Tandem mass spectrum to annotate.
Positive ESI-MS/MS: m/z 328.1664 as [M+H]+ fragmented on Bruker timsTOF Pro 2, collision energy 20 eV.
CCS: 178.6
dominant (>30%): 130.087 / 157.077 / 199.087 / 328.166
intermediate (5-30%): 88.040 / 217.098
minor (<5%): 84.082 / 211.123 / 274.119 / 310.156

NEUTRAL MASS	327.1583
FORMULA	C18H21N3O3
SMILES	c1ccccc1-n1cc(CCC(=O)N(CC(=O)O)C2CCC2)cn1
